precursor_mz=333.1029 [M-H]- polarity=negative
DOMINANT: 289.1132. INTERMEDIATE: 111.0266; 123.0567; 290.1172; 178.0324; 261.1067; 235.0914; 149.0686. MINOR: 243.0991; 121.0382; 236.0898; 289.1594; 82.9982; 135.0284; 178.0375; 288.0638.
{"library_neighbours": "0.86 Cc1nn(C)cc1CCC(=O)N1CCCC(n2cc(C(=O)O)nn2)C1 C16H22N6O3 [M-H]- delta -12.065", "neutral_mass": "334.1100", "candidate_formulas": "C15H18N4O3S (+0.6 ppm), C10H19ClN8OS (+3.2 ppm), C9H23ClN4O5S (+7.2 ppm); 76 CHNOPSFCl formulas within 10 ppm", "formula": "C15H18N4O3S", "precursor_ion": "C15H17N4O3S-", "neutral_losses": "CO2 (carbon dioxide) to 289.1132", "groups": "carboxylic acid, amide, piperidine, thiophene", "smiles": "CCc1ccsc1C(=O)N1CCCC(n2cc(C(=O)O)nn2)C1", "instrument": "Bruker timsTOF Pro 2", "collision_energy": "20/40/60 eV combined", "ccs": "190.1"}
